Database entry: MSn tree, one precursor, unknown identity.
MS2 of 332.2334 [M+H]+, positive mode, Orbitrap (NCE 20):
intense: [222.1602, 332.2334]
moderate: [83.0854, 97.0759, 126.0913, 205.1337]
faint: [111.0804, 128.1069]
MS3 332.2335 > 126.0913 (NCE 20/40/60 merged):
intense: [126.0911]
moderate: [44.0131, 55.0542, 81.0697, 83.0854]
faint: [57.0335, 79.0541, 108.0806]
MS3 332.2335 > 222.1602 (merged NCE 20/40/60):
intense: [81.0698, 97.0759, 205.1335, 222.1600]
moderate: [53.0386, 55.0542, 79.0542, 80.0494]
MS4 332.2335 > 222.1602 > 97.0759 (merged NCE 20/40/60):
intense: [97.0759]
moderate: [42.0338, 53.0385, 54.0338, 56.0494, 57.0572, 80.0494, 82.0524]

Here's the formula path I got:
C19H30N3O2+ -(C12H18N2O)-> C7H12NO+
C19H30N3O2+ -(C7H10O)-> C12H20N3O+ -(C7H11NO)-> C5H9N2+
Question: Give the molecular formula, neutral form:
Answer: C19H29N3O2
Question: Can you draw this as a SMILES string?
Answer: O=C(CC1CCCC1)NC1CCC(c2nc(CC3CC3)no2)CC1
